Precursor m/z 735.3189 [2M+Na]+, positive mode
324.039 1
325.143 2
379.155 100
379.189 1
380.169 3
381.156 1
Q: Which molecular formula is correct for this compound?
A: C19H21FN4O2
Q: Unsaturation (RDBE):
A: 11
Q: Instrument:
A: Bruker timsTOF Pro 2
Q: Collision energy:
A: 40 eV
Q: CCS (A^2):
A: 264.3
